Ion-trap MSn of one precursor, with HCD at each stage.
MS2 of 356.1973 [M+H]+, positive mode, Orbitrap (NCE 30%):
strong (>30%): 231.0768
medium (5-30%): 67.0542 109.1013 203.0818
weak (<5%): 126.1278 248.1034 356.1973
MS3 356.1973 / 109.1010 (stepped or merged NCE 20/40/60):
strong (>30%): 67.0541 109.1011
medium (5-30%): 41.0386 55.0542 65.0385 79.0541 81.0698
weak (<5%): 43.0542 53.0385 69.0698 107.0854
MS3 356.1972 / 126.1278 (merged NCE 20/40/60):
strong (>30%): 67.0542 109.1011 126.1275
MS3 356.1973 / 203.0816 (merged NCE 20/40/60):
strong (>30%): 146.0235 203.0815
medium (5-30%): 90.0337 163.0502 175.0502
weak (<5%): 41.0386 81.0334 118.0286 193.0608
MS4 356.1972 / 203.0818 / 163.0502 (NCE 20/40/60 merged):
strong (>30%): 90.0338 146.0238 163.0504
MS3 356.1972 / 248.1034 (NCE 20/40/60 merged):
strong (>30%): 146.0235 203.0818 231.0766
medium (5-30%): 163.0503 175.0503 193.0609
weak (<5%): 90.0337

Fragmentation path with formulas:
C20H26N3O3+, minus C12H13N3O3 gives C8H13+
C20H26N3O3+, minus C12H10N2O3 gives C8H16N+
C20H26N3O3+, minus C9H15NO gives C11H11N2O2+, minus C3H4 gives C8H7N2O2+
C20H26N3O3+, minus C8H12 gives C12H14N3O3+
{"formula": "C20H25N3O3", "smiles": "O=C(CCCn1c(=O)[nH]c2ccccc2c1=O)NCCC1=CCCCC1"}
